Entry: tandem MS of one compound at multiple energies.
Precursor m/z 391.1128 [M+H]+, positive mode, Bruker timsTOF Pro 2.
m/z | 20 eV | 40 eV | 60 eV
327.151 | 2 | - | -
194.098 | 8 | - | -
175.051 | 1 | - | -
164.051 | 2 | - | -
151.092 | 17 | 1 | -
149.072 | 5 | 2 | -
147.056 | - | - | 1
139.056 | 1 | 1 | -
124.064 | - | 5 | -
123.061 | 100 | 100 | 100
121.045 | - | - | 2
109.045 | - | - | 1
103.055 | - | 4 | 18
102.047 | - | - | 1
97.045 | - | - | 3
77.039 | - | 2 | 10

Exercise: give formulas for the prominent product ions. 123.061 C8H8F+; 103.055 C8H7+; 77.039 C6H5+
What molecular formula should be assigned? C19H19FN2O4S
Molecule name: 5-{1-[(4-fluoro-2-methylphenyl)methanesulfonyl]ethyl}-3-(4-methoxyphenyl)-1,2,4-oxadiazole
Inferred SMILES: COc1ccc(-c2noc(C(C)S(=O)(=O)Cc3ccc(F)cc3C)n2)cc1
